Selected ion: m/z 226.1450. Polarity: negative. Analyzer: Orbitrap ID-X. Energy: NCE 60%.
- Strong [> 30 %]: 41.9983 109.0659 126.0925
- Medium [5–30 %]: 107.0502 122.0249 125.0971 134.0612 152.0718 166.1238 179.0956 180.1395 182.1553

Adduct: [M-H]-
Formula: C12H21NO3
Name: 1-[(tert-butylcarbamoyl)methyl]cyclopentane-1-carboxylic acid
Smiles: CC(C)(C)NC(=O)CC1(C(=O)O)CCCC1
